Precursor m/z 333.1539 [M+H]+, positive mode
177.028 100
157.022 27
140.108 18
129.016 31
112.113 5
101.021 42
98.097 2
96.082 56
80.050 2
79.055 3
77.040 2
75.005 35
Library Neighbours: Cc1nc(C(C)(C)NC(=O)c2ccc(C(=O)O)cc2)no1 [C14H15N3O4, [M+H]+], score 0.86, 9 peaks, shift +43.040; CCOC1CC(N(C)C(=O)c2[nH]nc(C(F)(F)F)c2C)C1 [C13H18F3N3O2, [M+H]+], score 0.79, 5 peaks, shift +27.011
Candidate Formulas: C17H21FN4S (-1.4 ppm), C14H19F3N4O2 (+1.8 ppm), C9H20ClF3N8 (+4.4 ppm), C16H20N4O4 (-5.5 ppm), C12H27F2N2O2PS (-9.8 ppm); 52 CHNOPSFCl formulas within 10 ppm
Formula: C14H19F3N4O2
Smiles: O=C(N)CC1CCCN(C(=O)c2[nH]nc(C(F)(F)F)c2C)CC1
Instrument: Bruker timsTOF Pro 2
Collision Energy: 60 eV
Ccs: 170.5
